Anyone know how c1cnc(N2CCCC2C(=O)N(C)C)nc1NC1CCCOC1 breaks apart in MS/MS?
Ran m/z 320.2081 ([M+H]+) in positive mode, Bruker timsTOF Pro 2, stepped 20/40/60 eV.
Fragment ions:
m/z = 146.072; 148.076; 161.082; 163.098; 247.156; 275.151; 320.208
RelativeIntensity = 2; 4; 2; 18; 100; 59; 9
CCS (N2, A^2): 176.4
